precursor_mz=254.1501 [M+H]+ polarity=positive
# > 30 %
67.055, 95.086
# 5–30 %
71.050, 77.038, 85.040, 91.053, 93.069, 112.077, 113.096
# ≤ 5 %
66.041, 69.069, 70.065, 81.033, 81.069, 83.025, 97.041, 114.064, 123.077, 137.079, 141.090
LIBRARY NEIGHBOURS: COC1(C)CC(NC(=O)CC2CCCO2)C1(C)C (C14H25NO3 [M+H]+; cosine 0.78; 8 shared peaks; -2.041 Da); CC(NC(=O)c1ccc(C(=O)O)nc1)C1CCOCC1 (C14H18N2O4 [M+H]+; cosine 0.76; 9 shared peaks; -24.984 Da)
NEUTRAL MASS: 253.1426
FORMULA: C12H19N3O3
FRAGMENTS: 113.096 C7H13O+, 112.077 C6H10NO+, 95.086 C7H11+, 93.069 C7H9+, 85.040 C3H5N2O+, 77.038 C6H5+, 71.050 C4H7O+, 67.055 C5H7+
SMILES: CCC1OCCCC1C(=O)NCc1nc(C)no1
INSTRUMENT: Bruker timsTOF Pro 2
COLLISION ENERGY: 40 eV
CCS: 157.9
